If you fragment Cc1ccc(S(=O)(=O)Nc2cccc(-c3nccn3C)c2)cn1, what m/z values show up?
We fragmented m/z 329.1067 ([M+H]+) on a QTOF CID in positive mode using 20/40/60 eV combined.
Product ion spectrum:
{119.061, 118}
{145.077, 487}
{146.084, 420}
{172.088, 292}
{173.095, 999}
{329.107, 892}
Collision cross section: 173.4
